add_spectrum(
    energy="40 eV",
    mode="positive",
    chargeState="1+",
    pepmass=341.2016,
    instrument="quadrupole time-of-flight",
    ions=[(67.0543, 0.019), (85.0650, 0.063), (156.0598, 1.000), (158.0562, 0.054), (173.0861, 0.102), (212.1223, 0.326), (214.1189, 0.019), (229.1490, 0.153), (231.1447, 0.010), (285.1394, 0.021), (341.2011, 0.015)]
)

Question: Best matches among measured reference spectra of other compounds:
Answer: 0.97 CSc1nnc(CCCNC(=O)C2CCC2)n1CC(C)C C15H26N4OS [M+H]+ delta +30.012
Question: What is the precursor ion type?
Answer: [M+H]+
Question: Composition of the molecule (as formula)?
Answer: C16H28N4O2S
Question: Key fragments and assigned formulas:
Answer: 229.1490 C10H21N4S+; 212.1223 C10H18N3S+; 173.0861 C6H13N4S+; 156.0598 C6H10N3S+; 85.0650 C5H9O+
Question: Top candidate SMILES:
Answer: CSc1nnc(CCCNC(=O)C2CCOCC2)n1CC(C)C
